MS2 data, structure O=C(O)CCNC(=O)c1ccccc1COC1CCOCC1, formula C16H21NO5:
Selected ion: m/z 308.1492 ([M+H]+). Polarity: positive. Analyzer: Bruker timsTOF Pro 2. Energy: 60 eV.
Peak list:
m/z 146.061 / 100, 91.055 / 71, 119.050 / 20, 135.045 / 12, 116.050 / 9, 117.058 / 8, 118.065 / 8, 118.042 / 6, 128.050 / 6, 89.039 / 5.
